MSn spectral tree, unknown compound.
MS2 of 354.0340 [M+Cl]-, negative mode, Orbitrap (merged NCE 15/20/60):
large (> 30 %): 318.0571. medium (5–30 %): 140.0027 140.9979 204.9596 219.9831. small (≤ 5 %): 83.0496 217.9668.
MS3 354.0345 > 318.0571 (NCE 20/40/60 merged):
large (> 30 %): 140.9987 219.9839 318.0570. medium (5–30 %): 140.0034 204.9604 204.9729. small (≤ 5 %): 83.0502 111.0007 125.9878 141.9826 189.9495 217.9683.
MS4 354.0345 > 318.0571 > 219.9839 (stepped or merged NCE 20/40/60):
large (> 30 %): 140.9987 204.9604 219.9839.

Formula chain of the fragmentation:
C13H18Cl2NO4S- -(ClH)-> C13H17ClNO4S- -(C6H10O)-> C7H7ClNO3S-
Question: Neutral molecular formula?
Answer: C13H18ClNO4S
Question: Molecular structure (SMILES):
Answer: COc1ccc(S(=O)(=O)NCCC(O)C2CC2)cc1Cl
